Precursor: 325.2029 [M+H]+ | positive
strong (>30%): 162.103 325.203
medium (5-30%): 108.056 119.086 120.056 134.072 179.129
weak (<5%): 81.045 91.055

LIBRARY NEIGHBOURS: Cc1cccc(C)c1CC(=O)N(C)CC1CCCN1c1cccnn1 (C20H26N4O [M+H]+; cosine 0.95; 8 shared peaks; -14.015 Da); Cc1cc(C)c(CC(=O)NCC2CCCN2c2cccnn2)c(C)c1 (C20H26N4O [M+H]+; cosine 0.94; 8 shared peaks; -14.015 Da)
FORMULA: C19H24N4O
FRAGMENTS: 179.129 C9H15N4+; 162.103 C9H12N3+; 134.072 C7H8N3+; 120.056 C6H6N3+; 119.086 C9H11+; 108.056 C5H6N3+; 91.055 C7H7+; 81.045 C4H5N2+
RDBE: 10
SMILES: Cc1ccc(C)c(CC(=O)NCC2CCCN2c2cccnn2)c1
INSTRUMENT: Bruker timsTOF Pro 2
COLLISION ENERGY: 20/40/60 eV combined
CCS: 182.4
